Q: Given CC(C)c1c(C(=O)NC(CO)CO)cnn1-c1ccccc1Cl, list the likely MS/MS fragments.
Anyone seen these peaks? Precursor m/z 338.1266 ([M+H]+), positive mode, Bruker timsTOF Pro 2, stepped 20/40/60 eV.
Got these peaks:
mz,intensity
111.000,6
138.011,13
169.076,5
179.014,3
179.038,7
180.057,5
183.092,4
197.071,12
203.037,4
211.087,4
219.069,3
221.084,7
231.032,18
232.039,12
247.064,100
320.116,4
338.127,44
Ion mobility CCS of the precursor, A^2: 180.5
